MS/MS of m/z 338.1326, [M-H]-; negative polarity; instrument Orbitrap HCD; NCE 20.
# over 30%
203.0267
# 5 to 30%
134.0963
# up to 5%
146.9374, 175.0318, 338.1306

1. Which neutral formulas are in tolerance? C18H23ClFNO2 (-0.8 ppm), C19H21N3OS (-1.9 ppm), C14H24F2NO4P (-3.6 ppm); 25 CHNOPSFCl formulas within 5 ppm
2. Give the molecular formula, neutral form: C19H21N3OS
3. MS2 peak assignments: 134.0963 C9H12N-
4. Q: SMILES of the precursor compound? Cc1cccc2[nH]c(SCC(=O)N(c3ccccc3)C(C)C)nc12
